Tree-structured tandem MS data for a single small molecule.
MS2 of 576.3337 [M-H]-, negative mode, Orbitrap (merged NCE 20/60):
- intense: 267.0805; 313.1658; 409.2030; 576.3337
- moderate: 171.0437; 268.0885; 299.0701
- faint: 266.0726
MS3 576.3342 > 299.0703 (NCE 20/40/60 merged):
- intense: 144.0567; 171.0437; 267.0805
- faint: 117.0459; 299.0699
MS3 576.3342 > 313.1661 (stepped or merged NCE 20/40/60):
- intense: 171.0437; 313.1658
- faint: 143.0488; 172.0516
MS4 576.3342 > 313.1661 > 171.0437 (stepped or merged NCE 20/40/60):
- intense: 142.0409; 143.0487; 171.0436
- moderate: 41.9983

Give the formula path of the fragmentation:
C33H43FN5O3- -(C16H22FNO)-> C17H21N4O2-
Formula	C33H44FN5O3
Name	Belizatinib
Smiles	CC(C)NC(=O)C1CCC(n2c(NC(=O)c3ccc(F)cc3)nc3ccc(CN4CCC(C(C)(C)O)CC4)cc32)CC1
